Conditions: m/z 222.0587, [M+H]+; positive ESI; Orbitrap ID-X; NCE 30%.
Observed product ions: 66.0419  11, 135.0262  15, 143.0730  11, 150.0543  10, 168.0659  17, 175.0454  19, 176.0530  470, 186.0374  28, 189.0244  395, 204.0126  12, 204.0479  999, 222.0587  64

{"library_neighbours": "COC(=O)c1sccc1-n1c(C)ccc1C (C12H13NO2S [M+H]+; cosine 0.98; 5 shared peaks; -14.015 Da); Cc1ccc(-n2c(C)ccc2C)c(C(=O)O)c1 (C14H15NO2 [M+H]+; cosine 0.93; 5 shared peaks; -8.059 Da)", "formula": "C11H11NO2S", "neutral_losses": "H2O (water) to 204.0479; CH2O2 (formic acid (or H2O + CO)) to 176.0530", "smiles": "Cc1ccc(C)n1-c1ccsc1C(=O)O"}
